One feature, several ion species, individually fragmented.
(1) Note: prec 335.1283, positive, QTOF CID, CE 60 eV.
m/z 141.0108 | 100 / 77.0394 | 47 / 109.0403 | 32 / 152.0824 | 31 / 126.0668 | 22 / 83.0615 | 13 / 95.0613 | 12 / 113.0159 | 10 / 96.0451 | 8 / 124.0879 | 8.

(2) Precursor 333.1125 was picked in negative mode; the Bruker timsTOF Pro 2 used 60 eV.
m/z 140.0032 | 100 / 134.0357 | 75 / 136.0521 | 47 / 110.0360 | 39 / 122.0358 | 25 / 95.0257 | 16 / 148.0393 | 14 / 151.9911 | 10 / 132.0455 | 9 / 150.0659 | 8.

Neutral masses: 334.1210 from 335.1283 as [M+H]+; 334.1198 from 333.1125 as [M-H]-.
formula: C16H19ClN4O2
fragments: from the [M-H]- precursor, 136.0521 C6H6N3O-; 134.0357 C6H4N3O-; 122.0358 C5H4N3O-; 110.0360 C4H4N3O-; 95.0257 C4H3N2O-
smiles: C1CN(c2nccc(OC)n2)CCN1Cc1cc(O)cc(Cl)c1
